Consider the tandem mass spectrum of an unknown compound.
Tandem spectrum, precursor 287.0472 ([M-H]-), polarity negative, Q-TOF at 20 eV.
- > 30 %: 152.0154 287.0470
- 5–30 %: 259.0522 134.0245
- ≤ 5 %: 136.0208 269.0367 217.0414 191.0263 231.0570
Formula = C14H9FN2O4
Smiles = O=C(Nc1cc(F)ccc1O)c1ncoc1-c1ccco1
